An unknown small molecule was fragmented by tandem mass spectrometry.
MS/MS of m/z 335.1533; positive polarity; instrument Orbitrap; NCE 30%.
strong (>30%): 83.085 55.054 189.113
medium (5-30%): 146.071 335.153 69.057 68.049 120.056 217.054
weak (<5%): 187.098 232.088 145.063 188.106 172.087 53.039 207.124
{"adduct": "[M+H]+", "formula": "C16H22N4O2S", "smiles": "N#Cc1ccnc(N2CCN(S(=O)(=O)CC3CCCC3)CC2)c1"}
